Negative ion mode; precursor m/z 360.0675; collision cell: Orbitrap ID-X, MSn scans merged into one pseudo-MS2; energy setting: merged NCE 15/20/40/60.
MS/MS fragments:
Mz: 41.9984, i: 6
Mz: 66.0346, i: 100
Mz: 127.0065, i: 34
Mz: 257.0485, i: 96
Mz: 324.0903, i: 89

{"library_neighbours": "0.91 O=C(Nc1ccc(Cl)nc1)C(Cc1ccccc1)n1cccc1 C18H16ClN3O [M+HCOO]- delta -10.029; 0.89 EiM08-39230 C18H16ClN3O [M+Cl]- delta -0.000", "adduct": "[M+Cl]-", "neutral_mass": "325.0982", "candidate_formulas": "C18H16ClN3O (-0.3 ppm), C9H18F3NO8 (-1.1 ppm), C10H19F4NO4S (+3.1 ppm); 25 CHNOPSFCl formulas within 5 ppm", "formula": "C18H16ClN3O", "diagnostic_ions": "41.9984 = cyanate", "smiles": "c1ccccc1C(CC(=O)Nc1ccc(Cl)cn1)n1cccc1"}
